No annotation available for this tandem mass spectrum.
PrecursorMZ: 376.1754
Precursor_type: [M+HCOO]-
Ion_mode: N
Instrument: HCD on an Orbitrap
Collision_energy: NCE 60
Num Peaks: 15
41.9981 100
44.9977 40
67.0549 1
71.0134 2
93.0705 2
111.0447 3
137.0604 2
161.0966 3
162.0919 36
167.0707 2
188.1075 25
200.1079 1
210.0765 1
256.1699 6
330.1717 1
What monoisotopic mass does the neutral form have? 331.1784
What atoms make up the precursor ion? C20H26NO6-
Any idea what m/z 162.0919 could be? C10H12NO-
Neutral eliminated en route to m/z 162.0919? C10H14O5
Which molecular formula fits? C19H25NO4
Substructures: carboxylic acid; amide; benzene ring
Propose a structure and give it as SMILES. CC(C)c1ccccc1C(=O)NC1CCOC2(C1)CC(C(=O)O)C2
